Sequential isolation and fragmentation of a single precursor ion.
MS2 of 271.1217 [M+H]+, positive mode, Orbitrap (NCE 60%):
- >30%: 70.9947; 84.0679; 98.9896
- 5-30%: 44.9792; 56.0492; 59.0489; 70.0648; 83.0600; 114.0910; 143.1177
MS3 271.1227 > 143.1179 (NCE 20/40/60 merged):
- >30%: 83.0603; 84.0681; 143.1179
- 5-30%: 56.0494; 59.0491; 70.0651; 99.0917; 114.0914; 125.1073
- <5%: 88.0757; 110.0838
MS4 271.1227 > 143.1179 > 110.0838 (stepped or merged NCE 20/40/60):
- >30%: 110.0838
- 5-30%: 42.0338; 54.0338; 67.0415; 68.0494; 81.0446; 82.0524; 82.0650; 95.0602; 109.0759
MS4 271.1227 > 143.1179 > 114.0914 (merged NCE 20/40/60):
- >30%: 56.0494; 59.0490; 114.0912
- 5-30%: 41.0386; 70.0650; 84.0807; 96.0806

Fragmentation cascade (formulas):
C11H19N4O2S+ -(C4H4N2OS)-> C7H15N2O+ -(CH5O)-> C6H10N2+
C11H19N4O2S+ -(C4H4N2OS)-> C7H15N2O+ -(CH3N)-> C6H12NO+
Q: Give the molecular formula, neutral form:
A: C11H18N4O2S
Q: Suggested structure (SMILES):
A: Cc1nnsc1C(=O)N1CCN(CC(C)O)CC1
